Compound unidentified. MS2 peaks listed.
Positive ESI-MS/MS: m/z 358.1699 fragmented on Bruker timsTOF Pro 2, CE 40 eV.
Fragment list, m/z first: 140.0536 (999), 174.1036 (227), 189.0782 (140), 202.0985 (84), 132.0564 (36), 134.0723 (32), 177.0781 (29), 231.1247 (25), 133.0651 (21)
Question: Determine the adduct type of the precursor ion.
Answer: [M+H]+
Question: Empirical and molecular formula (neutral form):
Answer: C18H23N5OS
Question: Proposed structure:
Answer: Cc1cc(C(=O)NCC(C)c2ncc(C)s2)c2cnn(C(C)C)c2n1
